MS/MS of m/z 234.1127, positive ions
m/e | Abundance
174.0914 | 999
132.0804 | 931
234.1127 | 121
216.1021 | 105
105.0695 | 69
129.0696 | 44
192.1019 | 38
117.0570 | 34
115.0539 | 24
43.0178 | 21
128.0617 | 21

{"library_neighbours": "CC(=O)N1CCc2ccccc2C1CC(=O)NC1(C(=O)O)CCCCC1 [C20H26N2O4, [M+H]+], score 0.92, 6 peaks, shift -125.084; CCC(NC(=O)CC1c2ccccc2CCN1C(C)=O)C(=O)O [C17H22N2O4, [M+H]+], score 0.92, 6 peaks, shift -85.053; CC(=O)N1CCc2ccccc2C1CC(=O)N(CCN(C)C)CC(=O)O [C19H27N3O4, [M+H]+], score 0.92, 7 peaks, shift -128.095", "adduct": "[M+H]+", "candidate_formulas": "C13H15NO3 (+1.0 ppm), C11H17F2NS (+1.9 ppm), C6H15N7OS (-2.0 ppm), C10H16FNO4 (-3.9 ppm), C8H16ClN5O (+4.7 ppm)", "formula": "C13H15NO3", "class": "Organoheterocyclic compounds / Tetrahydroisoquinolines", "groups": "carboxylic acid; amide; benzene ring", "smiles": "c1cccc2c1C(CC(=O)O)N(C(C)=O)CC2", "instrument": "Orbitrap ID-X", "collision_energy": "NCE 15/20/60 merged"}
